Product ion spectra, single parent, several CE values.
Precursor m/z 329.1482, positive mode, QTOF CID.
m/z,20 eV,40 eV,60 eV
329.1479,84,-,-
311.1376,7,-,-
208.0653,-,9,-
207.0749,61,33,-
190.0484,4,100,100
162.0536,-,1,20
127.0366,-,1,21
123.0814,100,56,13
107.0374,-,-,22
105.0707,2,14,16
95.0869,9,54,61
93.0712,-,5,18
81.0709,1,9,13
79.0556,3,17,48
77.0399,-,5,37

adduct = [M+H]+
fragments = 207.0749 C8H10F3N2O+; 190.0484 C8H7F3NO+; 162.0536 C7H7F3N+; 95.0869 C7H11+; 81.0709 C6H9+
formula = C16H19F3N2O2
smiles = O=C(NCc1cccc(OCC(F)(F)F)n1)C1CC12CCCC2
